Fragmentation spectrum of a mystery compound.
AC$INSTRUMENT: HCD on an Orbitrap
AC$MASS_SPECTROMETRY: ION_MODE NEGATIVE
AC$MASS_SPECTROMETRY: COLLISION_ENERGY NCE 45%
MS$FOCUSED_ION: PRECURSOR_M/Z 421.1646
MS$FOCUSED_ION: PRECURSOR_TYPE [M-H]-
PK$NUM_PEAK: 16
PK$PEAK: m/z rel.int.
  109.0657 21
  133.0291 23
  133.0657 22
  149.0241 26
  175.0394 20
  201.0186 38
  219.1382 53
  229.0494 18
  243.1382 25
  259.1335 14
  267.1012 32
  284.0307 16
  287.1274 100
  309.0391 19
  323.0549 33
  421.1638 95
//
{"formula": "C25H26O6", "groups": "phenol; benzene ring; prenyl", "smiles": "CC(C)=CCc1c(O)c(CC=C(C)C)c2occ(-c3ccc(O)cc3O)c(=O)c2c1O", "name": "8-prenylluteone", "main_genus": "Erythrina"}
